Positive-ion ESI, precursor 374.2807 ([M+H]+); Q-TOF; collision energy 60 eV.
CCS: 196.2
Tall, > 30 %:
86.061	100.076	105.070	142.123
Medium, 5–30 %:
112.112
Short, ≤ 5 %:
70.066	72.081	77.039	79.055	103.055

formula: C22H35N3O2
smiles: CCCCN1CCOCC1C(=O)NC1CCN(Cc2cccc(C)c2)CC1
